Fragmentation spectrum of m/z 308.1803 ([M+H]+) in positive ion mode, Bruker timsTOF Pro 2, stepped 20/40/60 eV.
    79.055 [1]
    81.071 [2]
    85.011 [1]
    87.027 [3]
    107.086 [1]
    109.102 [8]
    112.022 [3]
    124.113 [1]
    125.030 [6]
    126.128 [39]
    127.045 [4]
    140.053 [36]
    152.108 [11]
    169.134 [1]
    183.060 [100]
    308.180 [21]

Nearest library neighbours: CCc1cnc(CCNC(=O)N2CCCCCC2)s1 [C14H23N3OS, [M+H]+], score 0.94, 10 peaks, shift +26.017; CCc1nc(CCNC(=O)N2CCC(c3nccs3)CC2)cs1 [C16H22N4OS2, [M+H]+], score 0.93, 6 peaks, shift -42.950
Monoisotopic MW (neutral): 307.1718
Which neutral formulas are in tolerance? C13H26FN3O2S (+0.2 ppm), C15H30ClNOS (-2.1 ppm), C16H25N3OS (+3.9 ppm), C18H23F2NO (-5.7 ppm), C9H22FN9S (+8.9 ppm); 19 CHNOPSFCl formulas within 10 ppm
What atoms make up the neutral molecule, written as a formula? C16H25N3OS
Unsaturation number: 6
Connectivity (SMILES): CCc1cnc(CCNC(=O)N2CCC3CCCCC32)s1
